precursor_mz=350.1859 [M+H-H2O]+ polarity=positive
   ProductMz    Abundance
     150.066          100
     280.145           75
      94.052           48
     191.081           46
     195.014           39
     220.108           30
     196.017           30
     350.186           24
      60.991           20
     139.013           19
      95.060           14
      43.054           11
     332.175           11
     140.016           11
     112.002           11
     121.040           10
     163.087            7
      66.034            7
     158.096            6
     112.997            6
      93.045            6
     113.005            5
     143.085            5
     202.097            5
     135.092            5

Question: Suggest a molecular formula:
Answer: C21H25N3O3
Question: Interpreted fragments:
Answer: 280.145 C17H18N3O+; 220.108 C11H14N3O2+; 191.081 C10H11N2O2+; 150.066 C7H8N3O+; 94.052 C5H6N2+
Question: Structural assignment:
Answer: CC(C)C(=O)Nc1cc(C(=O)N2CCC(O)(c3ccccc3)CC2)ccn1
Question: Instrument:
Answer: Orbitrap ID-X, MSn scans merged into one pseudo-MS2
Question: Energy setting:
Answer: merged NCE 20/30/40/60
